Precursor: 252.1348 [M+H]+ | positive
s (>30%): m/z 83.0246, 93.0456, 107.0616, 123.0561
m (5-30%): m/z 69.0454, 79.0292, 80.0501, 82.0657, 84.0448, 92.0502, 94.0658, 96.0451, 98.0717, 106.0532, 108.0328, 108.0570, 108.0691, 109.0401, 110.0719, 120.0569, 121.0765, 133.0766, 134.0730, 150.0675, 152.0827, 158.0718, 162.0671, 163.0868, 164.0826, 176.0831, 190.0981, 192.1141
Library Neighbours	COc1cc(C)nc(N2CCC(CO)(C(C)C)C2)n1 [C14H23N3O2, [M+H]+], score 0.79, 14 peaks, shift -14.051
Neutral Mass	251.1270
Candidate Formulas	C12H17N3O3 (+2.1 ppm), C10H22NO4P (-4.5 ppm), C11H22ClNO3 (-5.2 ppm), C7H18ClN7O (+5.5 ppm); 9 CHNOPSFCl formulas within 10 ppm
Formula	C12H17N3O3
Precursor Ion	C12H18N3O3+
Fragments	123.0561 C6H7N2O+, 107.0616 C6H7N2+, 93.0456 C5H5N2+
Groups	carboxylic acid, methoxy, pyrrolidine, pyrimidine
Smiles	N1(c2nc(C)cc(OC)n2)CC(C)C(C(=O)O)C1
Name	1-(4-methoxy-6-methylpyrimidin-2-yl)-4-methylpyrrolidine-3-carboxylic acid
Instrument	Bruker timsTOF Pro 2
Collision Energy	60 eV
Ccs	156.8
